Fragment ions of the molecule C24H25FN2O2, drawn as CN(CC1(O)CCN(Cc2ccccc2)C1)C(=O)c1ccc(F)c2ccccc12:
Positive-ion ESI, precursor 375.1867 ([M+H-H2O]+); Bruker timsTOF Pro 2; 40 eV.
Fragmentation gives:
strong (>30%): 91.0548 141.0155
medium (5-30%): 105.0706 133.1021
weak (<5%): 86.0601
CCS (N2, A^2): 194.3
